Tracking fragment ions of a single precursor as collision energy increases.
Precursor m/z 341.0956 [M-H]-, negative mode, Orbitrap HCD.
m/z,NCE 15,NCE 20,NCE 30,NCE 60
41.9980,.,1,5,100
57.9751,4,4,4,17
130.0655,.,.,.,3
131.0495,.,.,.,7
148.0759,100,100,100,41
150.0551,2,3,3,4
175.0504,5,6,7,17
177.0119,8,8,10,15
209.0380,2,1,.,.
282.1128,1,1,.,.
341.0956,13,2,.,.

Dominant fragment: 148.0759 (C9H10NO-) at low energy, 41.9980 (CNO-) at high energy.
{"formula": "C18H18N2O3S", "smiles": "COC(=O)c1ccccc1NC(=S)NC(=O)CCc1ccccc1", "name": "methyl 2-({[(3-phenylpropanoyl)amino]carbothioyl}amino)benzoate"}
